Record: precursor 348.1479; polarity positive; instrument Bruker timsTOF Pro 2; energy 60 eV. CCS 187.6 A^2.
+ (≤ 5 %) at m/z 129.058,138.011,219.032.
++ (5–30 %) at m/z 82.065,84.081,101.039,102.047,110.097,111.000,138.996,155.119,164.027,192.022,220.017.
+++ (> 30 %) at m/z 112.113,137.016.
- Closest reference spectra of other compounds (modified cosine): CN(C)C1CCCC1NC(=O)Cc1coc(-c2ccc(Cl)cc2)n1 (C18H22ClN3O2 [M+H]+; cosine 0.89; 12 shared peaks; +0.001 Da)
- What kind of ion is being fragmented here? [M+H]+
- Which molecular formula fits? C18H22ClN3O2
- Proposed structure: CCN1CCC(NC(=O)Cc2coc(-c3ccc(Cl)cc3)n2)CC1
